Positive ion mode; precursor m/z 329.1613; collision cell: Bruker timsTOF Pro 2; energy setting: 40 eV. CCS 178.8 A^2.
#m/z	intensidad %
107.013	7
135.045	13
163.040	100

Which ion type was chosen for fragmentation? [M+H]+
Formula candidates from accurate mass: C17H20N4O3 (+1.5 ppm), C15H17FN8 (-6.1 ppm), C9H25ClN8OS (-6.2 ppm), C14H26F2O4S (+6.2 ppm); 44 CHNOPSFCl formulas within 10 ppm
Empirical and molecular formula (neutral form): C17H20N4O3
Resolved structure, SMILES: Cn1cnnc1C1CCN(C(=O)c2ccc3c(c2)OCCO3)CC1
